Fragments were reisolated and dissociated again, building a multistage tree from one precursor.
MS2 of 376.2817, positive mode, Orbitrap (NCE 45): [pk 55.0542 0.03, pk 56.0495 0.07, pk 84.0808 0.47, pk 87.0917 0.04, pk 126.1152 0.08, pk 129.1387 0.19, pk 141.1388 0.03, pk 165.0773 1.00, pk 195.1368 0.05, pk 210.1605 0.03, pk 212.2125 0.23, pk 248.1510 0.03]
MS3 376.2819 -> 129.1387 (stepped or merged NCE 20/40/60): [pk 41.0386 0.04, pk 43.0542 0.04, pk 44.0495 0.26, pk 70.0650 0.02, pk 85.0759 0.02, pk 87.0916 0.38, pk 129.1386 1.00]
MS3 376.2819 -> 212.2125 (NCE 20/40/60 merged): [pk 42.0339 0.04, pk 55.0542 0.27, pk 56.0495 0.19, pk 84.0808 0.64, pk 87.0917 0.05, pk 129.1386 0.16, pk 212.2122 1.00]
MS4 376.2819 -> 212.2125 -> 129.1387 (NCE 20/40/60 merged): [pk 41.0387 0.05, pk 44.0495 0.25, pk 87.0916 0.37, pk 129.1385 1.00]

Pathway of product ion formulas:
C19H34N7O+ -(C12H17N5O)-> C7H17N2+
C19H34N7O+ -(C7H8N4O)-> C12H26N3+ -(C5H9N)-> C7H17N2+
Ionization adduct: [M+H]+. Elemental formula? C19H33N7O. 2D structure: CC(C)N1CCN(C2CCN(C(=O)NC3CCc4ncnn4C3)CC2)CC1.
